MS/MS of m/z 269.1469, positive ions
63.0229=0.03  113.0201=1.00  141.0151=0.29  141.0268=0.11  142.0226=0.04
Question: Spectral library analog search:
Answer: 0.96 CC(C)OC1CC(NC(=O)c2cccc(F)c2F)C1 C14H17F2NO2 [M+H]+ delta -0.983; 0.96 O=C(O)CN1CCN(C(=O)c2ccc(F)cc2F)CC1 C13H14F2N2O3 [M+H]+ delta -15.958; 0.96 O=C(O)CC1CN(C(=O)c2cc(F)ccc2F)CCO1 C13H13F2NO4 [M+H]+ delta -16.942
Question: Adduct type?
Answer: [M+H]+
Question: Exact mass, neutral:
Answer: 268.1387
Question: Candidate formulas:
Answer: C9H16N8O2 (0.0 ppm), C12H23F2O2P (-2.8 ppm), C14H18F2N2O (+3.4 ppm), C14H21FN2S (-4.9 ppm), C11H25ClN2OS (+7.5 ppm); 16 CHNOPSFCl formulas within 10 ppm
Question: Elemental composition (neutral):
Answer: C14H18F2N2O
Question: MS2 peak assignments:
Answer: 142.0226 C7H4F2O+; 141.0151 C7H3F2O+; 113.0201 C6H3F2+
Question: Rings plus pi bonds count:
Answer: 6
Question: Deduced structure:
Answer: CN(C)C1CC(CNC(=O)c2ccc(F)c(F)c2)C1
Question: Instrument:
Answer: Bruker timsTOF Pro 2
Question: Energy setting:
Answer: 60 eV
Question: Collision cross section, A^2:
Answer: 160.0
